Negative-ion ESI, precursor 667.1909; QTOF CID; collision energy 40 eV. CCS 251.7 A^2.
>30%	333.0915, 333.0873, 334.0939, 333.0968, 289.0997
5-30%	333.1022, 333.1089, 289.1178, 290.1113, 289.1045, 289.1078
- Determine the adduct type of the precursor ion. [2M-H]-
- Identify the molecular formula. C16H18N2O4S
- Give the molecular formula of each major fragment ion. 333.0915 C16H17N2O4S-
